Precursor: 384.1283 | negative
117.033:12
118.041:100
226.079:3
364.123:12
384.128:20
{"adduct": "[M-H]-", "candidate_formulas": "C19H17F2N5O2 (+1.4 ppm), C12H24ClN5O7 (-2.2 ppm), C11H25Cl2N9S (+6.5 ppm); 109 CHNOPSFCl formulas within 10 ppm", "formula": "C19H17F2N5O2", "fragments": "364.123 C19H15FN5O2-; 118.041 C6H4N3-", "smiles": "N1(Cc2ccc(F)cc2F)CCCC(NC(=O)c2ccc3nc[nH]c3n2)C1=O", "instrument": "Bruker timsTOF Pro 2", "collision_energy": "40 eV", "ccs": "186.1"}
